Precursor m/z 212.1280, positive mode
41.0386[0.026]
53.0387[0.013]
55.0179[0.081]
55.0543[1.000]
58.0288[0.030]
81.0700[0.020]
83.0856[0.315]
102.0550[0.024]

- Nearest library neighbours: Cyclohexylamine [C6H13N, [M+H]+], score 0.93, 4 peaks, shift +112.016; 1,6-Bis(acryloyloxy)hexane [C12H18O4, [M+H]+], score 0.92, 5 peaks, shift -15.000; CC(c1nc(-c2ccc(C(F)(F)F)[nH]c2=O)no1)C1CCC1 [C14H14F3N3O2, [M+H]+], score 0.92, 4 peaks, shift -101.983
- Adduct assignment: [M+H]+
- Identify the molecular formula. C11H17NO3
- Detected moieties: carboxylic acid, amide
- Structure, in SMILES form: C1CCCC(C(=O)N2CC(C(=O)O)C2)C1
- Instrument: Orbitrap ID-X
- CE: NCE 60
